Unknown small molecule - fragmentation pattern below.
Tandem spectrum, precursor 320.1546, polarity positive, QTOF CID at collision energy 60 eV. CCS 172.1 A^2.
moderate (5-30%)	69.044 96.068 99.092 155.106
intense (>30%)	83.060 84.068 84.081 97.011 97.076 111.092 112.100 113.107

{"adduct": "[M+H]+", "neutral_mass": "319.1467", "fragments": "112.100 C6H12N2+, 111.092 C6H11N2+, 97.076 C5H9N2+, 97.011 C5H5S+, 84.081 C5H10N+", "formula": "C15H21N5OS", "rdbe": "8", "groups": "tertiary amine, urea, piperazine, thiophene, imidazole", "smiles": "CCN1CCN(C(=O)NCc2ccsc2)CC1c1ncc[nH]1", "name": "4-ethyl-3-(1H-imidazol-2-yl)-N-[(thiophen-3-yl)methyl]piperazine-1-carboxamide"}
